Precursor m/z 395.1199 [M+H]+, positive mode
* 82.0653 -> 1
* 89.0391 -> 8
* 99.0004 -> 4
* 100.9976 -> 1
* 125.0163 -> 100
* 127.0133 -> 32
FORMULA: C19H23ClN2O3S
FRAGMENTS: 89.0391 C7H5+
SMILES: COc1ccccc1S(=O)(=O)NC1CCN(Cc2ccc(Cl)cc2)CC1
INSTRUMENT: Bruker timsTOF Pro 2
COLLISION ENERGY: 60 eV
CCS: 190.3
